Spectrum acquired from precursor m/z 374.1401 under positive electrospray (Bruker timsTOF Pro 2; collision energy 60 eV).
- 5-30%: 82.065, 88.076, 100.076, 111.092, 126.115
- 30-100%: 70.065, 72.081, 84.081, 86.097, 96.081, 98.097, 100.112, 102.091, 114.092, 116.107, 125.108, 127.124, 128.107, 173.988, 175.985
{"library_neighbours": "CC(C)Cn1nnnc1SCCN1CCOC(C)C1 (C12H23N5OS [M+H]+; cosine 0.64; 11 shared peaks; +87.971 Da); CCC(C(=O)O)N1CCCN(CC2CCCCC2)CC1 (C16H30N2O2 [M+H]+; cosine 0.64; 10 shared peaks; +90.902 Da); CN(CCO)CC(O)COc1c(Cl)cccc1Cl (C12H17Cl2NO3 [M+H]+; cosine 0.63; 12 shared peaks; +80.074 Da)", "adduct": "[M+H]+", "formula": "C17H25Cl2N3O2", "rdbe": "6", "smiles": "CC(CO)N1CCCN(C(C)C(=O)Nc2cccc(Cl)c2Cl)CC1"}
